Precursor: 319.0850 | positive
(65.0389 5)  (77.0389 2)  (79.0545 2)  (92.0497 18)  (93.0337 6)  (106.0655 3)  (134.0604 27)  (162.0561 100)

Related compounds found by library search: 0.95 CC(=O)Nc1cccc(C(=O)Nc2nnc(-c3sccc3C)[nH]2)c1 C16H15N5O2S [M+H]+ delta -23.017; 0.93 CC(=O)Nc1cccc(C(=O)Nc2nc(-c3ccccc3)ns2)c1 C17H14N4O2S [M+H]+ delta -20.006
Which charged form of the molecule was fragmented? [M+H]+
Q: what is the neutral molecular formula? C16H15ClN2O3
Major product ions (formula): 162.0561 C9H8NO2+, 134.0604 C8H8NO+, 92.0497 C6H6N+
Predicted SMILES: c1(C(=O)Nc2cc(Cl)ccc2OC)cccc(NC(C)=O)c1
Instrument: Bruker timsTOF Pro 2
CE: stepped 20/40/60 eV
CCS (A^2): 174.4
